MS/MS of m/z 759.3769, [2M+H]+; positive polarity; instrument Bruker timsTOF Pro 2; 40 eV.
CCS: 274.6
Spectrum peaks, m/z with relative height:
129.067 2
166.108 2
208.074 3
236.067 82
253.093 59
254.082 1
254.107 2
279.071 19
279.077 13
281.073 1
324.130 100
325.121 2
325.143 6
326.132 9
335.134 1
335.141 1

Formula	C17H25N5O5
Smiles	CCNC(=O)NC(=O)Cn1nc2c(cc1=O)CN(C(=O)OC(C)(C)C)CC2
